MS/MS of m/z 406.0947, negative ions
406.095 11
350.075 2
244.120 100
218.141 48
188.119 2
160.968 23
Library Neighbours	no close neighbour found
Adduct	[M-H]-
Formula	C17H19Cl2N7O
Precursor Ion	C17H18Cl2N7O-
Fragments	244.120 C12H14N5O-, 218.141 C11H16N5-, 160.968 C5H3Cl2N2-
Rdbe	11
Class	Pyrazolopyridines
Smiles	c1(NNC(=O)Nc2cc(Cl)nc(Cl)c2)cc(C(C)C)c2c(C)nn(C)c2n1
Instrument	Orbitrap ID-X
Collision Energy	NCE 20
